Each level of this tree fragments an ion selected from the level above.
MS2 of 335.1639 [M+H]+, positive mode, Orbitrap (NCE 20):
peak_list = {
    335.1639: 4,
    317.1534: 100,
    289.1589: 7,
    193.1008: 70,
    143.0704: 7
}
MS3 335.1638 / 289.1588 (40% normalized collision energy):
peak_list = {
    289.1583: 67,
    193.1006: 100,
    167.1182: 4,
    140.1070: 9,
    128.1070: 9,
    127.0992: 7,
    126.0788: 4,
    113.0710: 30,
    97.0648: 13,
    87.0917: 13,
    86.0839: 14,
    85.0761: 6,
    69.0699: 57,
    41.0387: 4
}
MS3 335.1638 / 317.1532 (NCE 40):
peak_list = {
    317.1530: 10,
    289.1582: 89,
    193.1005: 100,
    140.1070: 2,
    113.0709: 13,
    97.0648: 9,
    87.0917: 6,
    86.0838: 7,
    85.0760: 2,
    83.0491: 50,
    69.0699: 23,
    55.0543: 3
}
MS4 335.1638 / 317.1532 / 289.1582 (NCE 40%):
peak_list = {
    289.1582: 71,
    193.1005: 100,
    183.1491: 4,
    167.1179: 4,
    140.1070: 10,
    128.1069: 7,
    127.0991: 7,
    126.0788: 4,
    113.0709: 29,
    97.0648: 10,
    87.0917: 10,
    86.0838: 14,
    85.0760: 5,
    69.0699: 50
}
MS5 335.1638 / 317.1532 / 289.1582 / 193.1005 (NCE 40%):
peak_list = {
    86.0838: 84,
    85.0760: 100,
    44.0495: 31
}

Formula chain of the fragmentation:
C14H27N2O5S+, minus CH2O2 gives C13H25N2O3S+
C14H27N2O5S+, minus H2O gives C14H25N2O4S+, minus CO gives C13H25N2O3S+, minus C6H8O gives C7H17N2O2S+
{"formula": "C14H26N2O5S", "smiles": "CCCS(=O)(=O)N1CCN(C(=O)CC(C)(C)CC(=O)O)CC1"}
